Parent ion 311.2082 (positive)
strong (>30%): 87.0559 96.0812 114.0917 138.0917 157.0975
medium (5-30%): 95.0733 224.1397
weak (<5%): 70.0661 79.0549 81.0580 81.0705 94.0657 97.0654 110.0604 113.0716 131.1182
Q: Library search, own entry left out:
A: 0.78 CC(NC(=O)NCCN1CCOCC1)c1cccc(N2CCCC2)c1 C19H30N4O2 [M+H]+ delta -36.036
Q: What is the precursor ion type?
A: [M+H]+
Q: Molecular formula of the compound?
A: C15H26N4O3
Q: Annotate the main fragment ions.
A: 224.1397 C11H18N3O2+, 157.0975 C7H13N2O2+, 138.0917 C8H12NO+, 114.0917 C6H12NO+, 96.0812 C6H10N+, 95.0733 C6H9N+, 87.0559 C3H7N2O+, 81.0580 C5H7N+
Q: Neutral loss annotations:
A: C4H9NO (morpholine) to 224.1397
Q: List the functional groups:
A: tertiary amine; urea; morpholine
Q: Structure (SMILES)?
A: Cc1noc(C)c1C(C)CNC(=O)NCCN1CCOCC1
Q: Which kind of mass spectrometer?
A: Bruker timsTOF Pro 2
Q: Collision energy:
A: 40 eV
Q: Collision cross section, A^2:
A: 165.5
